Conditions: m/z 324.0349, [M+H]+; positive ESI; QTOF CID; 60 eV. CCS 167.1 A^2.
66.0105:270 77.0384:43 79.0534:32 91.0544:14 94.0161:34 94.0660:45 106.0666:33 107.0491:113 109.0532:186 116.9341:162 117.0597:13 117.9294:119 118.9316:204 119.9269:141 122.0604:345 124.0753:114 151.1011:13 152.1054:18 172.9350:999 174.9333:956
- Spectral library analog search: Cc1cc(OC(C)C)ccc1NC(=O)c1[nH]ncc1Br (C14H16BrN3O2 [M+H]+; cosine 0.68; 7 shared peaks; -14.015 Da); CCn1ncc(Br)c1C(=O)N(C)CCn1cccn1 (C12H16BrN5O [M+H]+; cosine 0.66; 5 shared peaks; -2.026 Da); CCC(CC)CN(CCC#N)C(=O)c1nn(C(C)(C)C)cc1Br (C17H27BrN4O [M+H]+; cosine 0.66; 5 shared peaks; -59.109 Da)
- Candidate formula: C13H14BrN3O2
- MS2 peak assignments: 172.9350 C4H2BrN2O+, 124.0753 C7H10NO+, 122.0604 C7H8NO+, 107.0491 C7H7O+, 94.0660 C6H8N+
- Functional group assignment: amide, benzene ring, pyrazole, aryl bromide
- Which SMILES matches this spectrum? CCOc1ccc(NC(=O)c2[nH]ncc2Br)cc1C
